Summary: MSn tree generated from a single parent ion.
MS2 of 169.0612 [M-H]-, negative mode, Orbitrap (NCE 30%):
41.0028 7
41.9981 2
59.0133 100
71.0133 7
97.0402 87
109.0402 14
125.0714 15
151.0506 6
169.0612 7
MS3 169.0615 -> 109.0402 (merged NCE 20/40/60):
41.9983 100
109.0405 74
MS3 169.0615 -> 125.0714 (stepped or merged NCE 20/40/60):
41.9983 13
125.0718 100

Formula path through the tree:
C7H9N2O3- -(C2H4O2)-> C5H5N2O-
C7H9N2O3- -(CO2)-> C6H9N2O-
State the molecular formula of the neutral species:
C7H10N2O3
Proposed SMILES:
O=C1NN=C(C)C1CCC(=O)O
